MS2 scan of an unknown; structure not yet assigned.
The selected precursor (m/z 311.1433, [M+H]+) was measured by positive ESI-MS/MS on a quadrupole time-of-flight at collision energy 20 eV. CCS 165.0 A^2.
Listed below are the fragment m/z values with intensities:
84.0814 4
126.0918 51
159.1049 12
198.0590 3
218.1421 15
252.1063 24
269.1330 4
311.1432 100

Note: [M+H]+ assumed; M = 311.1433 - 1.0073 = 310.1360 Da.
Tolerance 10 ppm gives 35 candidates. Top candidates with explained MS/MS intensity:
C13H16F2N6O +2.1 ppm, 100%
C15H22N2O3S +2.9 ppm, 100%
C9H23N6O2PS +6.3 ppm, 100%
Fragments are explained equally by C15H22N2O3S and C13H16F2N6O; identified formula C15H22N2O3S (+2.9 ppm, RDBE 6).
Consistent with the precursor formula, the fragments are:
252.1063 C13H18NO2S+, loss of C2H5NO
218.1421 C13H18N2O+, loss of C2H5O2S
159.1049 C11H13N+, loss of C4H10NO3S
126.0918 C7H12NO+, loss of C8H11NO2S
84.0814 C5H10N+, loss of C10H13NO3S; tetrahydropyridinium (piperidine type)
For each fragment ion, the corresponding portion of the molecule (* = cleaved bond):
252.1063 *C1CCCN(c2ccccc2S(=O)(=O)CC)C1
218.1421 *c1ccccc1N1CCCC(NC(C)=O)C1
159.1049 *c1ccccc1N1CCCC(*)C1
126.0918 *CCCC(C*)NC(C)=O
The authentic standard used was N-{1-[2-(ethanesulfonyl)phenyl]piperidin-3-yl}acetamide, C15H22N2O3S, SMILES O=C(C)NC1CCCN(c2ccccc2S(=O)(=O)CC)C1.
